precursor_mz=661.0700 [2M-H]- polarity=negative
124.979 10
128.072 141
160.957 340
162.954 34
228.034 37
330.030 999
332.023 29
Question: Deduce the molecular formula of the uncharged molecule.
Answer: C14H15Cl2NO4
Question: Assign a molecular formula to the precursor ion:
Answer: C28H29Cl4N2O8-
Question: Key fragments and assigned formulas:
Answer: 330.030 C14H14Cl2NO4-, 228.034 C11H12Cl2N-, 160.957 C6H3Cl2O-, 128.072 C6H10NO2-
Question: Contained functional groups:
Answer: carboxylic acid, amide, benzene ring, piperidine, aryl chloride
Question: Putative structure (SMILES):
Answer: O=C(O)C1CCN(C(=O)COc2cc(Cl)cc(Cl)c2)CC1
Question: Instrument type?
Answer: Bruker timsTOF Pro 2
Question: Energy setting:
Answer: stepped 20/40/60 eV
Question: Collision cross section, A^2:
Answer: 252.9
